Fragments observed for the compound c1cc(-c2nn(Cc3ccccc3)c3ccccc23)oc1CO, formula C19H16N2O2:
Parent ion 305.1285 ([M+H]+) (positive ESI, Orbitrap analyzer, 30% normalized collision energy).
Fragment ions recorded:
BIG PEAKS (> 30 %): 91.054. MID-SIZE PEAKS (5–30 %): 197.071 214.074. SMALL PEAKS (≤ 5 %): 287.119 305.130.
